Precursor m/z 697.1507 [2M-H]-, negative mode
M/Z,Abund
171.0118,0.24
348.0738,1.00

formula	C14H17F2NO5S
instrument	Bruker timsTOF Pro 2
collision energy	40 eV
ccs	235.6
